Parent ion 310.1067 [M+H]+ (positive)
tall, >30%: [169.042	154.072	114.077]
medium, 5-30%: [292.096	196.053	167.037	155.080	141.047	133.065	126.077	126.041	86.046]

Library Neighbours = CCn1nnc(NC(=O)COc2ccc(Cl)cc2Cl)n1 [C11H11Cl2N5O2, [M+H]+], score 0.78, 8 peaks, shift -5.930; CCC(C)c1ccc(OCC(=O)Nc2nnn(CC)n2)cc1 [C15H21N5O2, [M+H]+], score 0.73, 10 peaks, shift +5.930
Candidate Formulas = C10H19N3O6S (-0.1 ppm), C13H16ClN5O2 (+0.6 ppm), C12H16N5O3P (+1.1 ppm), C9H17FN5O4P (-2.6 ppm), C11H15N7O2S (-4.4 ppm); 25 CHNOPSFCl formulas within 5 ppm
Formula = C13H16ClN5O2
Smiles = CCn1nnc(NC(=O)COc2cc(C)c(Cl)c(C)c2)n1
Instrument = Orbitrap ID-X
Collision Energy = 30% (normalized)
